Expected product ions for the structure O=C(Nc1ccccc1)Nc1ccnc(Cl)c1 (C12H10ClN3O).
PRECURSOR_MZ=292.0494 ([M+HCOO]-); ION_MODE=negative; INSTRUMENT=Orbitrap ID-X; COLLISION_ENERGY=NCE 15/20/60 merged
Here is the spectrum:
{"mz": [91.030, 92.050, 127.006, 246.043],
 "ab": [18, 3, 100, 31]}
